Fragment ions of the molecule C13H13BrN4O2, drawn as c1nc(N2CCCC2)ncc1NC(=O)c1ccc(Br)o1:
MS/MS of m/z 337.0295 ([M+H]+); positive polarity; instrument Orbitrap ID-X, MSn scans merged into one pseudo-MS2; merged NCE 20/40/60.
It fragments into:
# high, > 30 %
337.0293
# mid, 5–30 %
105.0446,132.0555,149.0457,159.0665,172.9233,191.0927,215.0565,294.9828,335.0140
# low, ≤ 5 %
55.0542,65.0133,116.9333,124.0504,187.0615,189.0771
